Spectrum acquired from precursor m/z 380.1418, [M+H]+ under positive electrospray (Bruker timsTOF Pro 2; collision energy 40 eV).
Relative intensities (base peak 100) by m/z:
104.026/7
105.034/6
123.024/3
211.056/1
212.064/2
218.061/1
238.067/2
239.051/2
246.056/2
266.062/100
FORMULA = C21H18FN3O3
GROUPS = amide, lactam, benzene ring, aryl fluoride
SMILES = O=C1CCN(C(=O)c2ccccc2-c2ncc(-c3ccccc3F)o2)CCN1
